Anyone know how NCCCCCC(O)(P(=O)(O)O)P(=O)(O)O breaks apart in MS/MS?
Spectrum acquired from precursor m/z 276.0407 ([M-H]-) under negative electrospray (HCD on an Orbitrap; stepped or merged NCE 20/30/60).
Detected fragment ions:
62.9636 89
78.9585 10
80.9741 11
142.9300 4
176.0477 6
194.0580 100
222.0082 17
240.0185 10
258.0291 7
276.0395 33
